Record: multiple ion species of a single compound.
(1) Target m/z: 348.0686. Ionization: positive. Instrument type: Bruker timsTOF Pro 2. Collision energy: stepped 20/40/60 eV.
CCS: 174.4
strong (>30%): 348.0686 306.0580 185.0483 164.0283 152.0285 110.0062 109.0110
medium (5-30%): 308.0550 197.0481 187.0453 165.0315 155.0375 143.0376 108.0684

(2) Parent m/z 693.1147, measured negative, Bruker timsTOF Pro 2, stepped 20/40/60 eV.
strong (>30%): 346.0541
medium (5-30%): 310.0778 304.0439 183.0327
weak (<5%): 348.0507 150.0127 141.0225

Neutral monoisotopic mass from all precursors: 347.0613 from 348.0686 as [M+H]+, 347.0610 from 693.1147 as [2M-H]-.
{"formula": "C15H14ClN5OS", "fragments": "from the [2M-H]- precursor, 346.0541 C15H13ClN5OS-; 183.0327 C8H8ClN2O-", "name": "N-[4-chloro-3-({[3-(thiophen-2-yl)-1H-1,2,4-triazol-5-yl]methyl}amino)phenyl]acetamide", "smiles": "CC(=O)Nc1ccc(Cl)c(NCc2nc(-c3cccs3)n[nH]2)c1"}
